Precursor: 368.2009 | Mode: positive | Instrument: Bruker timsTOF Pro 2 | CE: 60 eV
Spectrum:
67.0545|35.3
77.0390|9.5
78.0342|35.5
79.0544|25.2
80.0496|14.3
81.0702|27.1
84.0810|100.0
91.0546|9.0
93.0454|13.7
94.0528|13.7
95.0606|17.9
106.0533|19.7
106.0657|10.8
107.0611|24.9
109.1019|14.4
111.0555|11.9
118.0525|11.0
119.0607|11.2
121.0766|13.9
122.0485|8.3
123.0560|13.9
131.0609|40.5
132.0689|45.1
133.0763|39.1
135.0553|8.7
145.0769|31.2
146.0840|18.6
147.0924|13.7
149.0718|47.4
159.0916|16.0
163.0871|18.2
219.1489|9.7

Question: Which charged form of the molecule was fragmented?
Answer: [M+H]+
Question: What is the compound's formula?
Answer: C18H29N3O3S
Question: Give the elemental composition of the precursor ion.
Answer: C18H30N3O3S+
Question: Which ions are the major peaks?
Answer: 84.0810 C5H10N+, 78.0342 C5H4N+, 67.0545 C5H7+
Question: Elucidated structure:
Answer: CC(C)C(O)C1(CNc2ccc(S(=O)(=O)N3CCCCC3)cn2)CC1
